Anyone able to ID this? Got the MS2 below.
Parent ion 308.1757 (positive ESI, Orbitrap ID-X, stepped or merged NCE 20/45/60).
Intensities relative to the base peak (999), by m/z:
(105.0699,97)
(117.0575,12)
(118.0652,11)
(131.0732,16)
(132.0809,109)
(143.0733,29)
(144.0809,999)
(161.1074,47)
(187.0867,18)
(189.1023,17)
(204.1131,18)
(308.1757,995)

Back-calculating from [M+H]+, 308.1757 - 1.0073 yields a neutral mass of 307.1684 Da.
Exam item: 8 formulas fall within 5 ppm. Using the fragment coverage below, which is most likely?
C19H21N3O -0.1 ppm, 100%
C16H22FN3O2 -3.8 ppm, 100%
C12H18FN9 +4.9 ppm, 96%
Tied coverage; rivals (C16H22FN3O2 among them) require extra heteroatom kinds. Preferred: C19H21N3O, -0.1 ppm, RDBE 11.
What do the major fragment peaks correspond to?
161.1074 C10H13N2+, loss of C9H9NO
144.0809 C10H10N+, loss of C9H12N2O
132.0809 C9H10N+, loss of C10H12N2O
105.0699 C8H9+, loss of C11H13N3O
Fragment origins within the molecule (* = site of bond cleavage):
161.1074 *N1CCC2Cc3ncccc3C21
144.0809 *CCC1Cc2ncccc2C1*
132.0809 *CC1Cc2ncccc2C1*
105.0699 *C(C)c1ccccc1
We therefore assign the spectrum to C1CC2Cc3ncccc3C2N1C(=O)NC(C)c1ccccc1, a compound of formula C19H21N3O.
